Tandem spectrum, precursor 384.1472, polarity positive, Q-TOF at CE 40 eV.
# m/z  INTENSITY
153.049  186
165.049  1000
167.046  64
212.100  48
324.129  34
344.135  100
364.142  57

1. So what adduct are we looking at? [M+H]+
2. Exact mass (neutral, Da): 383.1392
3. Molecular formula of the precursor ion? C17H21F3N5S+
4. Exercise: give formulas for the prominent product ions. 364.142 C17H20F2N5S+; 344.135 C17H19FN5S+; 324.129 C17H18N5S+; 212.100 C10H12F2N3+; 165.049 C8H9N2S+; 153.049 C7H9N2S+
5. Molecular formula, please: C17H20F3N5S
6. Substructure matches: secondary amine; imidazole; thiazole; trifluoromethyl
7. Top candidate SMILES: Cc1cn2c(CNCC3CCc4nc(C(F)(F)F)cn4C3)c(C)nc2s1
